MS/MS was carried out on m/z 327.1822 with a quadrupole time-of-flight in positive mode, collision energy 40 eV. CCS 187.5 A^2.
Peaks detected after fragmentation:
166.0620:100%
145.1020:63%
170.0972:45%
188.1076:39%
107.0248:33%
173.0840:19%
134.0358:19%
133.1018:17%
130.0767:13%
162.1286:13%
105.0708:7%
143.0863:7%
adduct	[M+H]+
neutral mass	326.1743
formula	C18H22N4O2
rdbe	10
smiles	COCc1cc(NC(=O)N2CCc3c(C)cc(C)cc3C2)ncn1
